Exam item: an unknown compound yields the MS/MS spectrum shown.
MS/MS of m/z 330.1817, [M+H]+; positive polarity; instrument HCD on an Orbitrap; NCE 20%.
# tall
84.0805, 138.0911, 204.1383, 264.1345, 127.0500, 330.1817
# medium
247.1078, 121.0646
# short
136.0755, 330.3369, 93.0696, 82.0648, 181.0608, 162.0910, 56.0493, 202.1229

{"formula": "C18H23N3O3", "smiles": "COc1cnc(OC2CCN(C(=O)C3CC4C=CC3C4)CC2)nc1"}
